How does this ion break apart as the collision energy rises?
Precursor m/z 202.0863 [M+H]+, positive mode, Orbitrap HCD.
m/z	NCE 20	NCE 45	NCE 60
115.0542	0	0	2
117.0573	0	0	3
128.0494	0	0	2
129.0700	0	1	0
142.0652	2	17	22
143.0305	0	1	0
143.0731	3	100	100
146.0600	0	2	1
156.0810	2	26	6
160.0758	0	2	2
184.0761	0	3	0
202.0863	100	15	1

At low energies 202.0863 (C12H12NO2+) dominates the spectrum; 143.0731 (C10H9N+) does so at high energies.
fragments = 156.0810 C11H10N+, 143.0731 C10H9N+, 142.0652 C10H8N+
formula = C12H11NO2
smiles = O=C(O)CCc1ccc2cccnc2c1
name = 3-(quinolin-7-yl)propanoic acid
